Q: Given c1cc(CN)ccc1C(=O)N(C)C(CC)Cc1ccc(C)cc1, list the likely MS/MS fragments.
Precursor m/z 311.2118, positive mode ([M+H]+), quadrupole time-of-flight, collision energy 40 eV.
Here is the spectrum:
- 165.103 | 50
- 148.076 | 71
- 134.061 | 134
- 120.082 | 89
- 105.071 | 999
- 105.034 | 28
- 103.055 | 33
- 91.055 | 80
- 79.055 | 38
- 77.040 | 46
